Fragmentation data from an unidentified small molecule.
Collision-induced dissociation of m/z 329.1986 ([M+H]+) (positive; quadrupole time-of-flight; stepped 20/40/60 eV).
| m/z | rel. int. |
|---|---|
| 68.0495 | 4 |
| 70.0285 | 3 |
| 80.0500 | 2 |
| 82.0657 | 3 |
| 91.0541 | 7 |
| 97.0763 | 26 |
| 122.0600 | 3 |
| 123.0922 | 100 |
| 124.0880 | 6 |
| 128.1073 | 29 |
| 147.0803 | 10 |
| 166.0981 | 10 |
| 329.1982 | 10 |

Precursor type [M+H]+; M(neutral) = 329.1986 - 1.0073 = 328.1913 Da.
Formula: C18H24N4O2, +4.3 ppm, RDBE 9 (one of 27 candidates at 10 ppm).
Peak-by-peak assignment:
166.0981 C8H12N3O+, loss of C10H13NO
147.0803 C10H11O+, loss of C8H14N4O
124.0880 C6H10N3+, loss of C12H15NO2
123.0922 C7H11N2+, loss of C11H14N2O2
97.0763 C5H9N2+, loss of C13H16N2O2
91.0541 C7H7+, loss of C11H18N4O2; benzyl/tropylium
Interpreted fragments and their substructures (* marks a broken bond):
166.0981 *C(=O)NC(C)c1cn(C)nc1C
147.0803 *Cc1ccccc1OCC=C
123.0922 *C(C)c1cn(C)nc1C
97.0763 *c1cn(C)nc1C
Structure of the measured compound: 3-[1-(1,3-dimethyl-1H-pyrazol-4-yl)ethyl]-1-{[2-(prop-2-en-1-yloxy)phenyl]methyl}urea, C18H24N4O2, C=CCOc1ccccc1CNC(=O)NC(C)c1cn(C)nc1C.
